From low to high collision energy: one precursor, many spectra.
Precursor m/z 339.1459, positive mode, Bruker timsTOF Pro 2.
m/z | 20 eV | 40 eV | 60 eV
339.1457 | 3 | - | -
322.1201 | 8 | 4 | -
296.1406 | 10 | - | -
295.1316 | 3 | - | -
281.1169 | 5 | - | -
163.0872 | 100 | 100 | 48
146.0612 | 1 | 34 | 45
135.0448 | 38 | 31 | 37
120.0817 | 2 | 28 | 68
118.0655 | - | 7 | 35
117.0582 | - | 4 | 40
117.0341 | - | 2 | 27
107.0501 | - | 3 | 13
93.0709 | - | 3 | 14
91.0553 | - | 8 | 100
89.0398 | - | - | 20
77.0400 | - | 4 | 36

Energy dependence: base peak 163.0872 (C9H11N2O+) at low CE -> 91.0553 (C7H7+) at high CE.
- Ionization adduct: [M+H]+
- What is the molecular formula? C18H18N4O3
- Structure, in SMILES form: COc1ccc(-c2nc(CNc3ccc(C(N)=O)c(C)c3)no2)cc1
